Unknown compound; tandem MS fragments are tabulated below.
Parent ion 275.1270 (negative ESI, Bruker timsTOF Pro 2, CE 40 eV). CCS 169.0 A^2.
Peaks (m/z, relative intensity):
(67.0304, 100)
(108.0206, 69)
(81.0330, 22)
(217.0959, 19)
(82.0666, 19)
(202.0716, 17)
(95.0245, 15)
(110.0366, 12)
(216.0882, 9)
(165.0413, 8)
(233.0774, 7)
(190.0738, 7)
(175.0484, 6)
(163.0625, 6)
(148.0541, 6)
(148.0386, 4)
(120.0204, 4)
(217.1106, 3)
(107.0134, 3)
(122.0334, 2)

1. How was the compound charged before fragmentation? [M-H]-
2. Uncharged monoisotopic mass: 276.1335
3. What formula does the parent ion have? C12H15N6O2-
4. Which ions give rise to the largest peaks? 202.0716 C9H8N5O-, 108.0206 C4H2N3O-, 67.0304 C3H3N2-
5. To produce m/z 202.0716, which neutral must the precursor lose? C3H7NO
6. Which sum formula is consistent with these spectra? C12H16N6O2
7. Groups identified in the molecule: amide; pyrazole
8. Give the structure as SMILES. c1(C(=O)Nc2cnn(CC(N)=O)c2)ccnn1C(C)C
9. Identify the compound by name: N-[1-(carbamoylmethyl)-1H-pyrazol-4-yl]-1-(propan-2-yl)-1H-pyrazole-5-carboxamide
